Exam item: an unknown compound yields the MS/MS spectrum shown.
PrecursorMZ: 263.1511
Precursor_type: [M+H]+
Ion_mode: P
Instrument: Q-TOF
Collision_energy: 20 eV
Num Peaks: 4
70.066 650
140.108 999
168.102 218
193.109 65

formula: C13H18N4O2
groups: amide, pyrrolidine
smiles: CCCC(=O)N1CCCC1C(=O)Nc1cnccn1
name: 1-butanoyl-N-(pyrazin-2-yl)pyrrolidine-2-carboxamide
